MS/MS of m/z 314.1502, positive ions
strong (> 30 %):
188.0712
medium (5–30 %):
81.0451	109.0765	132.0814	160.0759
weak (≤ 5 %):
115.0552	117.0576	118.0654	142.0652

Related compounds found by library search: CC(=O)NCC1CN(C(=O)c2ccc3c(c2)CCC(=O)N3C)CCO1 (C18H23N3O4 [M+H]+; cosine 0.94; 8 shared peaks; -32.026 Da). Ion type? [M+H]+. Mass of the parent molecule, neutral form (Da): 313.1426. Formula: C17H19N3O3. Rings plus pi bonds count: 10. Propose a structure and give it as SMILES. CN1C(=O)CCc2cc(C(=O)OCCCn3cccn3)ccc21. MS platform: Bruker timsTOF Pro 2. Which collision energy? 40 eV. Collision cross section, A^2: 179.6.
